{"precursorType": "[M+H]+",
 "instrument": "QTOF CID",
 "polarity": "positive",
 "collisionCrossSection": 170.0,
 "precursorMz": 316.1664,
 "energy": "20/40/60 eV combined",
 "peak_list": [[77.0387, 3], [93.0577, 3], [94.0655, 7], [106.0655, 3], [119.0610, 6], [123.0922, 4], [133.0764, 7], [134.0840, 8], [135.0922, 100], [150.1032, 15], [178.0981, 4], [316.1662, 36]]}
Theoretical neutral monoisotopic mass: 315.1583
Candidate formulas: C17H21N3O3 (+2.6 ppm), C16H26ClNO3 (-3.2 ppm), C15H18FN7 (-5.2 ppm); 33 CHNOPSFCl formulas within 10 ppm
What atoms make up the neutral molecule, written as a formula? C17H21N3O3
Label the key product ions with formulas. 150.1032 C8H12N3+; 135.0922 C8H11N2+; 134.0840 C8H10N2+
Which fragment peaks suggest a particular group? 77.0387 = phenyl
Inferred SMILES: c1cc(OCC(=O)NC2CCCc3c2cnn3C)ccc1OC
